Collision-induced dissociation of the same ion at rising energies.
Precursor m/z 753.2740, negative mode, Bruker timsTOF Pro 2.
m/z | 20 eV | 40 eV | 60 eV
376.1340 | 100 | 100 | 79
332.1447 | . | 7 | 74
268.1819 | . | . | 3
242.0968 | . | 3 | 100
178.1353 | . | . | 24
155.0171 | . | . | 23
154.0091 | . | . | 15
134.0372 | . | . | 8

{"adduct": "[2M-H]-", "fragments": "242.0968 C10H16N3O2S-, 178.1353 C10H16N3-, 155.0171 C7H7O2S-, 154.0091 C5H4N3OS-", "formula": "C18H23N3O4S", "smiles": "Cc1ccc(C(=O)O)cc1S(=O)(=O)Nc1cnn(CC(C)C)c1C1CC1"}
